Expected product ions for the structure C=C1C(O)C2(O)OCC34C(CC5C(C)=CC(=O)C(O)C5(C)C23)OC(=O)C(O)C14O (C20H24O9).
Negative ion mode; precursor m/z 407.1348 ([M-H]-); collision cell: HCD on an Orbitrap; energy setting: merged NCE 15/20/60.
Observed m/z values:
{(44.9978 0.061) CHO2- / (99.0449 0.028) C5H7O2- / (121.0655 0.034) C8H9O- / (125.0241 0.136) C6H5O3- / (135.0447 0.029) C8H7O2- / (137.0604 0.070) C8H9O2- / (149.0606 0.050) C9H9O2- / (163.0397 0.031) C9H7O3- / (201.0914 0.027) C13H13O2- / (255.1013 0.025) C16H15O3- / (271.1337 0.026) C17H19O3- / (281.1175 0.029) C18H17O3- / (283.0963 0.071) C17H15O4- / (287.1278 0.025) C17H19O4- / (299.1278 0.645) C18H19O4- / (315.1227 0.065) C18H19O5- / (317.1386 0.026) C18H21O5- / (343.1173 1.000) C19H19O6- / (345.1328 0.093) C19H21O6- / (389.1226 0.227) C20H21O8-}
